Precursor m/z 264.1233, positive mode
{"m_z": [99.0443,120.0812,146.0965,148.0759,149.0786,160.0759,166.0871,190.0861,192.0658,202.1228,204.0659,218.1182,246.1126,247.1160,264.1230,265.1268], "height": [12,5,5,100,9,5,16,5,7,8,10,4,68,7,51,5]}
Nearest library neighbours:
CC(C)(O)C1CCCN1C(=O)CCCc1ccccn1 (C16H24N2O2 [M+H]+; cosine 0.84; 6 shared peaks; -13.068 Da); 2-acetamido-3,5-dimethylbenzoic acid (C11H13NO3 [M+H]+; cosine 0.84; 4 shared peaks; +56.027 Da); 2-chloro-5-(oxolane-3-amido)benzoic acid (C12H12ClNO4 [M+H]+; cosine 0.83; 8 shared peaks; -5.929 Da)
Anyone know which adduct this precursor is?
[M+H]+
Determine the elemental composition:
C14H17NO4
Identify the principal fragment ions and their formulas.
246.1126 C14H16NO3+; 166.0871 C9H12NO2+; 148.0759 C9H10NO+
Translate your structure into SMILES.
Cc1c(C(=O)O)cccc1N(C)C(=O)C1CCOC1
Give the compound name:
2-methyl-3-(N-methyloxolane-3-amido)benzoic acid
Which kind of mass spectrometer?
Bruker timsTOF Pro 2
Energy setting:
20 eV
Collision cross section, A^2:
158.1
